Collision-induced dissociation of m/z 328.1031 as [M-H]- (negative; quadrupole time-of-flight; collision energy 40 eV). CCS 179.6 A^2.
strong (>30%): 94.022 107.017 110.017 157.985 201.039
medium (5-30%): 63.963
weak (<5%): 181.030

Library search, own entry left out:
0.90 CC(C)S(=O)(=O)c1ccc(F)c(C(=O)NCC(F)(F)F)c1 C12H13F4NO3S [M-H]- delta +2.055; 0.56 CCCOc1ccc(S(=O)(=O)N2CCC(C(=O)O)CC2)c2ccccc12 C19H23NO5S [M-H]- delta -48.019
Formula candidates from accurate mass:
C9H20ClN5O6 (+0.5 ppm), C15H20FNO4S (+2.0 ppm), C10H18ClF6N3 (+3.1 ppm); 55 CHNOPSFCl formulas within 10 ppm
What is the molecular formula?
C15H20FNO4S
Major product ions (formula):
201.039 C9H10FO2S-; 157.985 C6H3FO2S-; 107.017 C3H7O2S-; 94.022 C6H3F-; 63.963 O2S-
Degrees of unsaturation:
6
Identity:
2-fluoro-N-(oxan-3-yl)-5-(propane-2-sulfonyl)benzamide
Translate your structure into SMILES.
CC(C)S(=O)(=O)c1ccc(F)c(C(=O)NC2CCCOC2)c1
